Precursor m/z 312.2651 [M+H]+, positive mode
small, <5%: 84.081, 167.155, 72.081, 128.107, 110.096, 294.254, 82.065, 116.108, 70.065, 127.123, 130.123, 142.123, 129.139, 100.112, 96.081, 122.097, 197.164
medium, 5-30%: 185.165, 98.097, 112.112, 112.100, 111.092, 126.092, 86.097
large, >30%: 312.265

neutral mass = 311.2573
formula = C17H33N3O2
smiles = CC1CCCN(C(=O)CN2CCCN(CC(C)(C)O)CC2)C1
name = 2-[4-(2-hydroxy-2-methylpropyl)-1,4-diazepan-1-yl]-1-(3-methylpiperidin-1-yl)ethan-1-one
instrument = Bruker timsTOF Pro 2
collision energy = stepped 20/40/60 eV
ccs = 175.4
